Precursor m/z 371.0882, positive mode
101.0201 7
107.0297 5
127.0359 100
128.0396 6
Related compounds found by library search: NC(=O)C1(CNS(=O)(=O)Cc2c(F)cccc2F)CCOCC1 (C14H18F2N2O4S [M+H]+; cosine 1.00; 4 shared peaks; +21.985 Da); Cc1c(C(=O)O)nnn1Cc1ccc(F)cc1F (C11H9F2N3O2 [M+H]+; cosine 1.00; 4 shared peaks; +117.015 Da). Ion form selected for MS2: [M+H]+. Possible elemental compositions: C11H19F5N2O2S2 (+0.3 ppm), C17H20FO4PS (+1.4 ppm), C16H16F2N2O4S (+2.8 ppm), C10H19ClN6O5S (-4.6 ppm); 161 CHNOPSFCl formulas within 10 ppm. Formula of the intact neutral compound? C16H16F2N2O4S. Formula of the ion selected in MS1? C16H17F2N2O4S+. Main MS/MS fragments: 127.0359 C7H5F2+. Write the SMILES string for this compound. CNS(=O)(=O)c1cc(C(=O)N(Cc2ccc(F)cc2F)C2CC2)co1. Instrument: Bruker timsTOF Pro 2. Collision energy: 60 eV. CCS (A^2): 183.8.
